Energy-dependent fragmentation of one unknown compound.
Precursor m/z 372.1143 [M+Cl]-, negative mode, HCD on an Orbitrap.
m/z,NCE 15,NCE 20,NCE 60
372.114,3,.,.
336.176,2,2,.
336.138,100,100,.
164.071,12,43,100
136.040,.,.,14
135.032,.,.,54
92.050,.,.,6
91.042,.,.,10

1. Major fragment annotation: 336.138 C16H22N3O3S-; 136.040 C7H6NO2-
2. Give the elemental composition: C16H23N3O3S
3. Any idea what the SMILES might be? c1cc(NC(=S)NCCN2CCOCC2)ccc1C(=O)OCC
